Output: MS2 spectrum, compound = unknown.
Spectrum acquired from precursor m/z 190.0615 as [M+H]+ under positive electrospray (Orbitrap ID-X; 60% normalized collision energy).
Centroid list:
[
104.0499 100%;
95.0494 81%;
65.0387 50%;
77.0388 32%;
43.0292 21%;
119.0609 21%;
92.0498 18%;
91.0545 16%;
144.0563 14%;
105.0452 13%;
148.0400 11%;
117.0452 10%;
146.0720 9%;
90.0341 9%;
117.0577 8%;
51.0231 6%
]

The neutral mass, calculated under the [M+H]+ assumption, is 190.0615 - 1.0073 = 189.0542 Da.
3 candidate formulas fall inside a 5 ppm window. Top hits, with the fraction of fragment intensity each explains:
C9H7N3O2 +2.1 ppm, 100%
C4H10F3N3S -2.8 ppm, 28%
C6H8FN3O3 -3.9 ppm, 53%
Top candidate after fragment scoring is C9H7N3O2 at +2.1 ppm with RDBE 8.
With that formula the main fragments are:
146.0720 C8H8N3+, loss of carbon dioxide (CO2)
144.0563 C8H6N3+, loss of formic acid (or H2O + CO) (CH2O2)
95.0494 C6H7O+, loss of C3HN3O
77.0388 C6H5+, loss of C3H3N3O2; phenyl
Product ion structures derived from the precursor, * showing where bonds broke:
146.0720 *c1ccc(-c2ncn[nH]2)cc1
144.0563 *c1ccc(-c2ncn[nH]2)cc1
77.0388 *c1ccc(*)cc1
Verdict: O=C(O)c1ccc(-c2ncn[nH]2)cc1 (formula C9H7N3O2).
